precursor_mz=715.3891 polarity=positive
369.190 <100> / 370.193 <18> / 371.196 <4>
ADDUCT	[2M+Na]+
FORMULA	C18H26N4O3
FRAGMENTS	369.190 C18H26N4NaO3+
INSTRUMENT	Bruker timsTOF Pro 2
COLLISION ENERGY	20 eV
CCS	260.6
